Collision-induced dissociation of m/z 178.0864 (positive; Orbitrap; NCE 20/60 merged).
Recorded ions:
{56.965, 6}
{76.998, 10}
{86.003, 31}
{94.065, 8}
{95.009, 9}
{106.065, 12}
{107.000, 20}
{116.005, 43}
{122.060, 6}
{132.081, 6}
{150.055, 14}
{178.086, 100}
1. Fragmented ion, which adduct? [M+H]+
2. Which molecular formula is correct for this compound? C10H11NO2
3. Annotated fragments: 150.055 C8H8NO2+; 132.081 C9H10N+; 122.060 C7H8NO+; 106.065 C7H8N+; 94.065 C6H8N+
4. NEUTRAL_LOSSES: C2H4 (ethylene) to 150.055; CH2O2 (formic acid (or H2O + CO)) to 132.081
5. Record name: 5,6,7,8-Tetrahydroquinoline-4-carboxylic acid
6. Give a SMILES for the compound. n1ccc(C(=O)O)c2c1CCCC2
